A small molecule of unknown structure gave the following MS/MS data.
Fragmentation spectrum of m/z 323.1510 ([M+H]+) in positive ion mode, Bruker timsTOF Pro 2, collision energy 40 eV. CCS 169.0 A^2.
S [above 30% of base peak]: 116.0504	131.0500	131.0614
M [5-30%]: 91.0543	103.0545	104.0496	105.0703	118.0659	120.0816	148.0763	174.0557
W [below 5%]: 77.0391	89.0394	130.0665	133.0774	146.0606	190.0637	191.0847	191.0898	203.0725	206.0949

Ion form [M+H]+; neutral M computed as 323.1510 - 1.0073 = 322.1437.
Taking C18H18N4O2 from the 39 candidates at 10 ppm (+2.3 ppm error, RDBE 12).
Peak-by-peak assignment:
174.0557 C10H8NO2+, loss of C8H11N3
148.0763 C9H10NO+, loss of C9H9N3O
131.0614 C8H7N2+, loss of C10H12N2O2
131.0500 C9H7O+, loss of C9H12N4O
118.0659 C8H8N+, loss of C10H11N3O2
116.0504 C8H6N+, loss of C10H13N3O2
105.0703 C8H9+, loss of C10H10N4O2
104.0496 C7H6N+, loss of C11H13N3O2
103.0545 C8H7+, loss of C10H12N4O2
Formula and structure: C18H18N4O2; N#Cc1ccc(CNC(=O)NCCc2cccc(C(N)=O)c2)cc1
